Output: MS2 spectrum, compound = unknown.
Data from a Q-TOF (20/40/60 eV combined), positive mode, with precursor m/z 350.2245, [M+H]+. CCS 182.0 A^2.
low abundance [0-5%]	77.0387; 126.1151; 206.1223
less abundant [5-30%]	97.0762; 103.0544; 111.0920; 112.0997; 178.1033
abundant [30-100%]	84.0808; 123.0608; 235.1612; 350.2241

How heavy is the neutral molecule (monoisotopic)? 349.2166. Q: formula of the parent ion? C19H29FN3O2+. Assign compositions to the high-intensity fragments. 235.1612 C14H20FN2+; 178.1033 C11H13FN+; 123.0608 C8H8F+; 103.0544 C8H7+; 84.0808 C5H10N+. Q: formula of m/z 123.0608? C8H8F+. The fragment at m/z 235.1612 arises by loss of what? C5H9NO2. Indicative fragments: 77.0387 = phenyl. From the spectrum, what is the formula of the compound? C19H28FN3O2. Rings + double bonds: 7. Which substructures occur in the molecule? amide; tertiary amine; benzene ring; piperazine; morpholine; aryl fluoride. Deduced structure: CC(C(=O)N1CCOCC1)N1CCN(CCc2ccccc2F)CC1.
